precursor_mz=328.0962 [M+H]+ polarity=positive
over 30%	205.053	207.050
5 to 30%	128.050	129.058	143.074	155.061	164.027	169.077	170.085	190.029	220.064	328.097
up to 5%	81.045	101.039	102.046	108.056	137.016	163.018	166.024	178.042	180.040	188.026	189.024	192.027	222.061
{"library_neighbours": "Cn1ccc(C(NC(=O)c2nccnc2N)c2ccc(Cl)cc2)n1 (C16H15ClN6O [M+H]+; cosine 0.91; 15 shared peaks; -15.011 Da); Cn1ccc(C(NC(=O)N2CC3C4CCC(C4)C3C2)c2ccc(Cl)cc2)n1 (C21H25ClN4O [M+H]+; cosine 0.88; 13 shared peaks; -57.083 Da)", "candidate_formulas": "C16H14ClN5O (+0.7 ppm), C11H14ClF4N5 (+4.7 ppm), C10H15F6NO4 (-4.9 ppm), C11H11F6N5 (-9.0 ppm), C22H11F2N (+9.1 ppm); 69 CHNOPSFCl formulas within 10 ppm", "formula": "C16H14ClN5O", "precursor_ion": "C16H15ClN5O+", "fragments": "220.064 C11H11ClN3+; 205.053 C11H10ClN2+; 170.085 C11H10N2+; 169.077 C11H9N2+; 155.061 C10H7N2+", "smiles": "Cn1ccc(C(NC(=O)c2ccnnc2)c2ccc(Cl)cc2)n1", "name": "N-[(4-chlorophenyl)(1-methyl-1H-pyrazol-3-yl)methyl]pyridazine-4-carboxamide", "instrument": "Bruker timsTOF Pro 2", "collision_energy": "stepped 20/40/60 eV", "ccs": "186.5"}
